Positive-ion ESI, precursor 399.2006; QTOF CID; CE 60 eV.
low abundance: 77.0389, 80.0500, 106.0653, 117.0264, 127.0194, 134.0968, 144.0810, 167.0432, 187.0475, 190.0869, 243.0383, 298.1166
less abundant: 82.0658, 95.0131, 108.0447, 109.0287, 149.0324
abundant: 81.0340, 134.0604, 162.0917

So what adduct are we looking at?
[M+H]+
Mass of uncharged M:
398.1930
Top-ranked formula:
C19H25F3N4O2
What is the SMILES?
CCN(CC)Cc1ccc(C(=O)N2CCCC(n3ccc(C(F)(F)F)n3)C2)o1
